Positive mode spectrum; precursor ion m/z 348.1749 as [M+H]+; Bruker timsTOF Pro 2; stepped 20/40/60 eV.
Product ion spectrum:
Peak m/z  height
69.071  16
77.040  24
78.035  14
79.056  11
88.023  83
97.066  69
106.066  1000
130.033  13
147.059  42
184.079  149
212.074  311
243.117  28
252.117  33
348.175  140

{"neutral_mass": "347.1667", "formula": "C18H25N3O2S", "rdbe": "8", "smiles": "CN(CCc1ccncc1)C(=O)C1CSCN1C(=O)C1CCCC1", "name": "3-cyclopentanecarbonyl-N-methyl-N-[2-(pyridin-4-yl)ethyl]-1,3-thiazolidine-4-carboxamide"}
